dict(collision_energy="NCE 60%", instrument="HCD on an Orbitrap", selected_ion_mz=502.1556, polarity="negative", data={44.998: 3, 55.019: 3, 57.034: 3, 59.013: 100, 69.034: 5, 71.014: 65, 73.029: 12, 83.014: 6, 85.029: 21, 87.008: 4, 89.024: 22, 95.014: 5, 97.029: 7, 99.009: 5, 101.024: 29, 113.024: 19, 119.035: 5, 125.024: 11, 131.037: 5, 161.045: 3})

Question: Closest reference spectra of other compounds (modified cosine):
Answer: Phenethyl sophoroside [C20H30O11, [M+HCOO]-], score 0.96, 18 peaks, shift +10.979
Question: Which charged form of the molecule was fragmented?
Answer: [M+HCOO]-
Question: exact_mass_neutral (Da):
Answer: 457.1584
Question: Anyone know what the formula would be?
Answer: C20H27NO11
Question: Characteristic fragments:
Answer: 113.024 = hexuronic-acid or hexose ring fragment; 59.013 = acetate or sugar cross-ring ion
Question: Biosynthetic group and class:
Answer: Amino acids and Peptides; Amino acid glycosides; Cyanogenic glycosides
Question: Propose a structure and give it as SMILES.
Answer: N#CC(OC1OC(COC2OC(CO)C(O)C(O)C2O)C(O)C(O)C1O)c1ccccc1
